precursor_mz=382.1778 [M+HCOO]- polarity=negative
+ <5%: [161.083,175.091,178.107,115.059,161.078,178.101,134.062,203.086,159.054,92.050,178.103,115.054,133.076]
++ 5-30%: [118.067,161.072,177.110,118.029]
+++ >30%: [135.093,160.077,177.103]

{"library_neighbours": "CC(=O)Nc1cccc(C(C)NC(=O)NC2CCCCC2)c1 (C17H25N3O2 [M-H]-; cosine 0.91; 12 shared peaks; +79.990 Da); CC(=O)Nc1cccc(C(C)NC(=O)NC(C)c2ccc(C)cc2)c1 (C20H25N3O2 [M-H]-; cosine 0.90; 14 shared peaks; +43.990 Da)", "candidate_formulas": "C20H23N3O2 (+1.7 ppm), C18H28NO3P (-3.2 ppm), C15H23F4N3O (+5.6 ppm), C16H29ClFNO3 (-7.1 ppm); 29 CHNOPSFCl formulas within 10 ppm", "formula": "C20H23N3O2", "groups": "amide, urea, benzene ring", "smiles": "N(C(=O)NC(C)c1cccc(NC(C)=O)c1)C1Cc2ccccc2C1", "instrument": "Bruker timsTOF Pro 2", "collision_energy": "60 eV", "ccs": "197.9"}
